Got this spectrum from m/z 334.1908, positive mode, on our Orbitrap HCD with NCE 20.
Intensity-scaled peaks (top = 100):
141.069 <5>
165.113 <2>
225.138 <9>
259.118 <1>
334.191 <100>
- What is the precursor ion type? [M+H]+
- What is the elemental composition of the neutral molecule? C21H23N3O
- Inferred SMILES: c1(-c2ccc(OC)cc2)nc(N2CCCC(C)C2)c2ccccc2n1
- What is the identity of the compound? 2-(4-methoxyphenyl)-4-(3-methylpiperidin-1-yl)quinazoline
